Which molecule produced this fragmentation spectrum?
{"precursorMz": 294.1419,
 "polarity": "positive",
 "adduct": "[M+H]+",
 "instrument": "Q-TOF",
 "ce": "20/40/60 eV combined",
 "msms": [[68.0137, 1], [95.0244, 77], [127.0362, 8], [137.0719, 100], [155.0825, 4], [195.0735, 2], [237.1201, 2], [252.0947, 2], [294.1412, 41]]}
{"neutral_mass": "293.1340", "precursor_ion": "C15H18F2N3O+", "fragments": "137.0719 C7H9N2O+; 127.0362 C7H5F2+; 95.0244 C4H3N2O+", "formula": "C15H17F2N3O", "rdbe": "8", "groups": "amide; benzene ring; imidazole; aryl fluoride", "smiles": "CC(C)n1cnc(C(=O)N(C)Cc2cc(F)cc(F)c2)c1"}
